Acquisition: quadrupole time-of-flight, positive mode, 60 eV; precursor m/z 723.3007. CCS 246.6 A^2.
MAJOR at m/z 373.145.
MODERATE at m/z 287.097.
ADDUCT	[2M+Na]+
FORMULA	C17H20F2N4O2
FRAGMENTS	373.145 C17H20F2N4NaO2+
SMILES	COCc1n[nH]c(C2CCCCN2C(=O)Cc2cccc(F)c2F)n1
